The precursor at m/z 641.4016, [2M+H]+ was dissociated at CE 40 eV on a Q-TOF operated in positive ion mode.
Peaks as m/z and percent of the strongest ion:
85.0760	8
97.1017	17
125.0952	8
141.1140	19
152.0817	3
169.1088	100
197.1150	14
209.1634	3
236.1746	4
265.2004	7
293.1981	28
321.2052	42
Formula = C15H24N6O2
Smiles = O=C(CC1CCCCC1)N1CCN(C(=O)Cn2cnnn2)CC1
Name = 1-[4-(2-cyclohexylacetyl)piperazin-1-yl]-2-(1H-1,2,3,4-tetrazol-1-yl)ethan-1-one
